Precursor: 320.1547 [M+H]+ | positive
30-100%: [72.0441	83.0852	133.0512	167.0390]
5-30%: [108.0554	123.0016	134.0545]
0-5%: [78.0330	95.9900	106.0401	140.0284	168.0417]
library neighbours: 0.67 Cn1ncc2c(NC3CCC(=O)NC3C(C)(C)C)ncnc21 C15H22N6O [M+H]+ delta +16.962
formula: C15H21N5OS
smiles: Cn1ncc2c(SCCC(=O)NC3CCCCC3)ncnc21
instrument: Bruker timsTOF Pro 2
collision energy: 60 eV
ccs: 179.8
